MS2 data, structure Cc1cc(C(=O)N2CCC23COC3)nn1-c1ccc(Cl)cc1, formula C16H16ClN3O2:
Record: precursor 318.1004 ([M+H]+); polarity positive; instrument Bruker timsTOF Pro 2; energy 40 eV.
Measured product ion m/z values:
150.011 3
155.061 8
156.069 13
184.064 3
218.049 5
219.032 100
237.044 2
260.059 2
Ion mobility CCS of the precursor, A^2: 176.1
